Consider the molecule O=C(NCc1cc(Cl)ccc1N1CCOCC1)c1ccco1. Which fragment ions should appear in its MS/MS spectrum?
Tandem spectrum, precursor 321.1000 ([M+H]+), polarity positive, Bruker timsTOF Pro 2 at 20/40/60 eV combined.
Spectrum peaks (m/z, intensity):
>30% at m/z 95.0134 210.0685 321.1010.
5-30% at m/z 117.0579 152.0267 180.0579 182.0736 198.0685.
